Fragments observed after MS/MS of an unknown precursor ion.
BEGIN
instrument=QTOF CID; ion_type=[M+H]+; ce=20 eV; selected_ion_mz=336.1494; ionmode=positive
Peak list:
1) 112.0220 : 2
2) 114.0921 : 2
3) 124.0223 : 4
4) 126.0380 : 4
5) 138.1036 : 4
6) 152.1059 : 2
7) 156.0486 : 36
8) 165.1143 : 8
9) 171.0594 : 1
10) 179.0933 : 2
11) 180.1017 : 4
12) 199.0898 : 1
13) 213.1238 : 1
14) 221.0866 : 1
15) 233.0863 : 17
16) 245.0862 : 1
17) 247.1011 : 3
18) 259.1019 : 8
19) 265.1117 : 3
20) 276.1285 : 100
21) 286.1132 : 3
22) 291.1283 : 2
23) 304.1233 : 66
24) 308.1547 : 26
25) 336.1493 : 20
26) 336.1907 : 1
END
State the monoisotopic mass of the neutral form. 335.1416
m/z 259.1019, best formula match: C13H15N4S+
Which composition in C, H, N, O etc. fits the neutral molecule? C15H21N5O2S
What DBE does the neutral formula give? 8
What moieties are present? lactam; methoxy; tertiary amine; piperazine; pyrazole; thiazole
Candidate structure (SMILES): COC(C)c1nc(CN2CCN(c3cnn(C)c3)C(=O)C2)cs1
Name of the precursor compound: 4-{[2-(1-methoxyethyl)-1,3-thiazol-4-yl]methyl}-1-(1-methyl-1H-pyrazol-4-yl)piperazin-2-one
